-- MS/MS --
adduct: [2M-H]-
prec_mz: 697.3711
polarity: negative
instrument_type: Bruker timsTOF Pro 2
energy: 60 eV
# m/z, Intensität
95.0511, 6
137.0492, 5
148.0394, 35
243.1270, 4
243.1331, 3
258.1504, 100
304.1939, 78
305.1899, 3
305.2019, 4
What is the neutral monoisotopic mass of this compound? 349.1889
Composition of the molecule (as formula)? C19H27NO5
Putative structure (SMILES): CCOC1CC(NC(=O)c2c(C)coc2CC(=O)O)C12CCCCC2
Proper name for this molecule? 2-[3-({3-ethoxyspiro[3.5]nonan-1-yl}carbamoyl)-4-methylfuran-2-yl]acetic acid
